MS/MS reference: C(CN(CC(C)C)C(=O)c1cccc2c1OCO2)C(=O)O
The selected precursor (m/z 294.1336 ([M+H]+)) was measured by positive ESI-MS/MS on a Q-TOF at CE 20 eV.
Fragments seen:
86.0966:72[C5H12N+] 149.0240:999[C8H5O3+] 234.1129:46[C13H16NO3+] 276.1231:81[C15H18NO4+] 294.1337:84[C15H20NO5+]
Ion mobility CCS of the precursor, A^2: 163.1
